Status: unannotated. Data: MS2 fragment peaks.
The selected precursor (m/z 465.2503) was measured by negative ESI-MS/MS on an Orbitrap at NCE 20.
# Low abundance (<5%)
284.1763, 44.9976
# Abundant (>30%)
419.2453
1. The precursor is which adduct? [M+HCOO]-
2. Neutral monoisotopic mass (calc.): 420.2525
3. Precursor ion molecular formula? C26H33N4O4-
4. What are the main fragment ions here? 419.2453 C25H31N4O2-, 284.1763 C17H22N3O-
5. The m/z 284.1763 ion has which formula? C17H22N3O-
6. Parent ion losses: CH2O2 (formic acid from the adduct) to 419.2453
7. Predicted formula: C25H32N4O2
8. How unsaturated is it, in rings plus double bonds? 12
9. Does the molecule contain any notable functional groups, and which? amide, benzene ring, indole, piperidine
10. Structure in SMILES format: Cc1c(C)[nH]c(C(=O)N2CCC(CC(=O)NCCc3c[nH]c4ccccc34)CC2)c1C
11. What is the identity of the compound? N-[2-(1H-indol-3-yl)ethyl]-2-[1-(3,4,5-trimethyl-1H-pyrrole-2-carbonyl)piperidin-4-yl]acetamide
